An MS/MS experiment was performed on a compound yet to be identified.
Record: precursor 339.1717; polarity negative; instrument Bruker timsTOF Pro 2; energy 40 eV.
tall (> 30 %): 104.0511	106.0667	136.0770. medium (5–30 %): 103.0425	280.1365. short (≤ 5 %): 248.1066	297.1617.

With [M-H]- as the ion type, we get M = 339.1717 + 1.0073 = 340.1790.
Mass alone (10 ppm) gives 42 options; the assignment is C20H24N2O3, error +0.8 ppm, RDBE 10.
Main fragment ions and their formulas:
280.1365 C18H18NO2-, loss of C2H5NO
136.0770 C8H10NO-, loss of C12H13NO2
106.0667 C7H8N-, loss of C13H15NO3
104.0511 C7H6N-, loss of C13H17NO3
103.0425 C7H5N-, loss of C13H18NO3
Cleaved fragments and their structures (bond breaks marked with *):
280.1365 *C(CC(=O)Nc1ccc(COC)cc1)c1ccc(C)cc1
136.0770 *Nc1ccc(COC)cc1
106.0667 *Cc1ccc(N*)cc1
104.0511 *Cc1ccc(N*)cc1
Structure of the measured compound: 3-acetamido-N-[4-(methoxymethyl)phenyl]-3-(4-methylphenyl)propanamide, C20H24N2O3, C(CC(=O)Nc1ccc(COC)cc1)(NC(C)=O)c1ccc(C)cc1.
